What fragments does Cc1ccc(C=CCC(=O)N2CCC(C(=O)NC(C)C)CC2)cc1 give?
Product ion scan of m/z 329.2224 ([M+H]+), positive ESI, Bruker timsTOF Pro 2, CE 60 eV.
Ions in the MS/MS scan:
144.0574 : 4 / 141.0704 : 3 / 131.0859 : 79 / 129.0701 : 24 / 128.0621 : 7 / 116.0622 : 61 / 115.0545 : 36 / 112.0761 : 53 / 105.0700 : 11 / 103.0546 : 6 / 94.0653 : 22 / 91.0543 : 100 / 84.0805 : 57 / 82.0649 : 8 / 77.0384 : 5 / 68.0489 : 4
CCS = 188.5
